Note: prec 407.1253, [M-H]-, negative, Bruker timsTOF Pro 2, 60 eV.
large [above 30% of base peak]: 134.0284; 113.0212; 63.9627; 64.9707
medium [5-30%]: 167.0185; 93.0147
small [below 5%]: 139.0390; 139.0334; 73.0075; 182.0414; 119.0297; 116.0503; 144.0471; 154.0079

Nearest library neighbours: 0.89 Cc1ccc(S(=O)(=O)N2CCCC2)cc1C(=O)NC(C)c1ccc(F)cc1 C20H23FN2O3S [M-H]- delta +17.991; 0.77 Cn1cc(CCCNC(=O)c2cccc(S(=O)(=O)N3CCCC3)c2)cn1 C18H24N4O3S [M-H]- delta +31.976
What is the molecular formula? C20H22F2N2O3S
Elemental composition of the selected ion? C20H21F2N2O3S-
Canonical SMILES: Fc1ccc(C(C)NC(=O)c2cc(S(=O)(=O)N3CCCC3)ccc2C)cc1F
Compound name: N-[1-(3,4-difluorophenyl)ethyl]-2-methyl-5-(pyrrolidine-1-sulfonyl)benzamide
